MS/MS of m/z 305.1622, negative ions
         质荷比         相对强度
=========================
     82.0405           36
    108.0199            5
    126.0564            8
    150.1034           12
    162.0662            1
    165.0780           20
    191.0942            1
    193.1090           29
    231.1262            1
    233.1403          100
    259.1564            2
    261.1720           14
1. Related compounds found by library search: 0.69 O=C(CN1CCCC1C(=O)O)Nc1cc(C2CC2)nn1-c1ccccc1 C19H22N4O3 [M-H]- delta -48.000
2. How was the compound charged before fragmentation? [M-H]-
3. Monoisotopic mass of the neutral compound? 306.1692
4. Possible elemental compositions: C15H22N4O3 (+0.9 ppm), C10H23ClN8O (+3.7 ppm), C13H27N2O4P (-4.5 ppm), C14H27ClN2O3 (-5.0 ppm), C14H26O7 (+5.3 ppm); 16 CHNOPSFCl formulas within 10 ppm
5. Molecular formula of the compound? C15H22N4O3
6. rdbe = 7
7. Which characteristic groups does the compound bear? carboxylic acid; amide; tertiary amine; pyrrolidine; pyrazole
8. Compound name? 1-{[(1-cyclopentyl-1H-pyrazol-5-yl)carbamoyl]methyl}pyrrolidine-2-carboxylic acid
9. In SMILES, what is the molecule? O=C(CN1CCCC1C(=O)O)Nc1ccnn1C1CCCC1
10. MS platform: Bruker timsTOF Pro 2
11. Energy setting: 40 eV
12. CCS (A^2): 173.7
